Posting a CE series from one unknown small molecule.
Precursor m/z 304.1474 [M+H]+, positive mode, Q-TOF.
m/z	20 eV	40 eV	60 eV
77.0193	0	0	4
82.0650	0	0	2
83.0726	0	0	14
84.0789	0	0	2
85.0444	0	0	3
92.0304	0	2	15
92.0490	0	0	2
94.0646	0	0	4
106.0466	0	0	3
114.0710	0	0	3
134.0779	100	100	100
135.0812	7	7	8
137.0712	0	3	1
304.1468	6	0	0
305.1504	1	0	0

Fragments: 134.0779 C6H10F2N+; 92.0304 C3H4F2N+; 83.0726 C5H9N+
Formula: C13H19F2N3O3
Smiles: COC1(c2nnc(CN3CCCC3C(F)F)o2)CCOC1
